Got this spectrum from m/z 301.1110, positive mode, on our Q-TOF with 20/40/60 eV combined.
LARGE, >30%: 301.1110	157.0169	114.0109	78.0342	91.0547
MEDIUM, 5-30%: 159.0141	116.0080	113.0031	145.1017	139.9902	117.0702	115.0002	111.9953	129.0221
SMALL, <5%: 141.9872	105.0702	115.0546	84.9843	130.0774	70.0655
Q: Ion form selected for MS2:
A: [M+H]+
Q: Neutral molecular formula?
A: C17H17ClN2O
Q: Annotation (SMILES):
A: O=C(NC(Cc1ccccc1)C1CC1)c1ccncc1Cl
